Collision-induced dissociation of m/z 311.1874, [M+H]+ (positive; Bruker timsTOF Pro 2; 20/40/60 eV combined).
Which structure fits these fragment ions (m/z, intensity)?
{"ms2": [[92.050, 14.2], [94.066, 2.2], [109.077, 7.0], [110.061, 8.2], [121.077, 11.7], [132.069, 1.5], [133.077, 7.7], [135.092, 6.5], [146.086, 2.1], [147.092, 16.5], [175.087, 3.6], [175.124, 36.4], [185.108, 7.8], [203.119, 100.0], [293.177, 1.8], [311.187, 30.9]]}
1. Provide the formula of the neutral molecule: C18H22N4O
2. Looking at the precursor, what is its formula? C18H23N4O+
3. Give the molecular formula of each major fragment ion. 203.119 C12H15N2O+; 175.124 C11H15N2+; 147.092 C9H11N2+; 121.077 C7H9N2+; 92.050 C6H6N+
4. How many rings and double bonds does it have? 10
5. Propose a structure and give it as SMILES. Cc1ccc(NC(=O)C2CCCN(c3cc(C)ccn3)C2)nc1
